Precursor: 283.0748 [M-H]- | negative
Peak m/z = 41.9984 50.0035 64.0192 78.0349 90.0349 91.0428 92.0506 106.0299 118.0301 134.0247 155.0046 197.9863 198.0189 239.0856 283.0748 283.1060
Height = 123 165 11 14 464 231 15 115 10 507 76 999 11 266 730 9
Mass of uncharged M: 284.0831
Provide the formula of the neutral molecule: C12H16N2O4S
Annotated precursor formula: C12H15N2O4S-
Identify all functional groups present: carboxylic acid, aniline nitrogen, sulfonamide, benzene ring, piperidine
Structure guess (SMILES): O=C(O)c1ccccc1NS(=O)(=O)N1CCCCC1
Identity: 2-[(piperidine-1-sulfonyl)amino]benzoic acid
MS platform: Orbitrap ID-X, MSn scans merged into one pseudo-MS2
Collision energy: stepped or merged NCE 20/30/40/60
